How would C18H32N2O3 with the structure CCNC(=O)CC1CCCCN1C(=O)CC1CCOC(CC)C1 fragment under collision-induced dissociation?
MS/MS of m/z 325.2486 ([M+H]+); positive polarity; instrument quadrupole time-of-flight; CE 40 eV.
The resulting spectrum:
84.0818:100.0 C5H10N+,95.0863:14.0 C7H11+,126.0918:9.5 C7H12NO+,155.1070:8.5 C9H15O2+,88.0766:5.0 C4H10NO+,109.1018:4.4 C8H13+,111.0810:4.1 C7H11O+,171.1495:3.5 C9H19N2O+,93.0701:3.0 C7H9+,101.0606:2.2 C5H9O2+
CCS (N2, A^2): 184.9
